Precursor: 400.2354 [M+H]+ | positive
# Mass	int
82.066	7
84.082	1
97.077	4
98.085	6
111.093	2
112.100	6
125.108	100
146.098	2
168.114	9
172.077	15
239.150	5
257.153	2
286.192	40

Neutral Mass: 399.2270
Formula: C21H29N5O3
Fragments: 286.192 C17H24N3O+, 172.077 C11H10NO+, 125.108 C7H13N2+
Smiles: COCc1noc(C(C)N2CCN(CC(=O)N3CCCc4ccccc43)CC2)n1
Instrument: Bruker timsTOF Pro 2
Collision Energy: 40 eV
Ccs: 198.4
